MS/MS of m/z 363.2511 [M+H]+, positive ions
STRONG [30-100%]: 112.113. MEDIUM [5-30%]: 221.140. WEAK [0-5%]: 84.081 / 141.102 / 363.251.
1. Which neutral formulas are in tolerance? C23H35FS (-1.5 ppm), C18H30N6O2 (+2.2 ppm), C18H38N2OS2 (+3.5 ppm), C17H34N2O6 (+5.9 ppm); 24 CHNOPSFCl formulas within 10 ppm
2. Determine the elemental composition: C18H30N6O2
3. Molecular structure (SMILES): CCN1CCCN(C(=O)Nc2cnn(CCN3CCCCC3)c2)CC1=O
4. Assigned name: 4-ethyl-3-oxo-N-{1-[2-(piperidin-1-yl)ethyl]-1H-pyrazol-4-yl}-1,4-diazepane-1-carboxamide
5. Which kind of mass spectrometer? Bruker timsTOF Pro 2
6. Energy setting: 40 eV
7. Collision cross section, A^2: 196.2
